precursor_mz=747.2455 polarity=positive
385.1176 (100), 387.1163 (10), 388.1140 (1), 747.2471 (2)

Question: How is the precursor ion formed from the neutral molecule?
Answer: [2M+Na]+
Question: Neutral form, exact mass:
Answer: 362.1276
Question: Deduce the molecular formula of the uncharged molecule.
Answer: C16H21F3N2O2S
Question: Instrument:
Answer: Bruker timsTOF Pro 2
Question: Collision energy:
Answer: stepped 20/40/60 eV
Question: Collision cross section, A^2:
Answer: 264.5
